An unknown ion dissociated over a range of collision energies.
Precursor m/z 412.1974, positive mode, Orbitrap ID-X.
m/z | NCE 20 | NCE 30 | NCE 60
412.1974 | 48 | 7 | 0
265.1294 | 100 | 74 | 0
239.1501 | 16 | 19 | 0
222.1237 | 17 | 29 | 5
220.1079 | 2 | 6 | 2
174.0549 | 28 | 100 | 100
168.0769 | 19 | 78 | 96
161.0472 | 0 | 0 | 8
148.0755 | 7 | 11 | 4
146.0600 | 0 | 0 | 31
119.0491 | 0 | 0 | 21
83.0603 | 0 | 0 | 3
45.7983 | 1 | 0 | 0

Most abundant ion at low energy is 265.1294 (C12H17N4O3+); at high energy it is 174.0549 (C10H8NO2+).
{"adduct": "[M+H]+", "fragments": "265.1294 C12H17N4O3+, 239.1501 C11H19N4O2+, 222.1237 C11H16N3O2+, 174.0549 C10H8NO2+, 168.0769 C7H10N3O2+, 148.0755 C9H10NO+, 146.0600 C9H8NO+", "formula": "C21H25N5O4", "smiles": "COc1ccc2cc(C(=O)NC3CCN(c4cn(C)c(=O)n(C)c4=O)CC3)[nH]c2c1"}
